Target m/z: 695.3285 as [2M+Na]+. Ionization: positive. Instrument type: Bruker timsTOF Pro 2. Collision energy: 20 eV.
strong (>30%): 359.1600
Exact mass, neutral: 336.1699. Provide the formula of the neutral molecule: C18H20N6O. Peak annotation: 359.1600 C18H20N6NaO+. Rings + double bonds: 12.
